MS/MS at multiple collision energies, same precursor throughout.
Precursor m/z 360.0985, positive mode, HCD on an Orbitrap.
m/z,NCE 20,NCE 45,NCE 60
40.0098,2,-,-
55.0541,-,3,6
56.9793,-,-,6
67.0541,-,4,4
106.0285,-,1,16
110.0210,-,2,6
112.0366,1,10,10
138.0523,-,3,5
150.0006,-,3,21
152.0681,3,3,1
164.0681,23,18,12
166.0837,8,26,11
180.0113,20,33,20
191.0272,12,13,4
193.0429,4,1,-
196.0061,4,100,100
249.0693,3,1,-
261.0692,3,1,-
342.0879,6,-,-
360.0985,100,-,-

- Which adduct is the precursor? [M+H]+
- What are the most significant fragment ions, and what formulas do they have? 191.0272 C9H7N2OS+; 180.0113 C8H6NO2S+; 166.0837 C7H11F3N+; 164.0681 C7H9F3N+; 150.0006 C7H4NOS+; 112.0366 C3H5F3N+; 106.0285 C6H4NO+
- Give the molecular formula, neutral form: C15H16F3N3O2S
- Write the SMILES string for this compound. O=C(NCC1CCN(CC(F)(F)F)C1)c1csc(-c2ccoc2)n1
- Structure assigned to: 2-(furan-3-yl)-N-{[1-(2,2,2-trifluoroethyl)pyrrolidin-3-yl]methyl}-1,3-thiazole-4-carboxamide
